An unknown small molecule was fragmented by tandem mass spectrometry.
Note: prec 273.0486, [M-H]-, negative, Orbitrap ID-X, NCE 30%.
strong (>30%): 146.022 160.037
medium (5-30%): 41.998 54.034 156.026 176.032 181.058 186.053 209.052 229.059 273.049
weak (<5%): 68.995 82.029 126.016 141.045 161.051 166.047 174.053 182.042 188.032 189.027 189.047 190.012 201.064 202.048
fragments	229.059 C10H8F3N2O-, 181.058 C9H7F2N2-, 146.022 C6H3F3N-
formula	C11H9F3N2O3
smiles	O=C(NC1(C(=O)O)CC1)c1ccc(C(F)(F)F)cn1
